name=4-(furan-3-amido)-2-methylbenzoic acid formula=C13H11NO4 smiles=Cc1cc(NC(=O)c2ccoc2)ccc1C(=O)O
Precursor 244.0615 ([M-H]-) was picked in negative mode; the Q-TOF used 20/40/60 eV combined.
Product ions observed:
+++ (> 30 %): 106.067 200.072 244.062
++ (5–30 %): 150.056 172.076
+ (≤ 5 %): 67.020 132.045
Collision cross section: 153.7
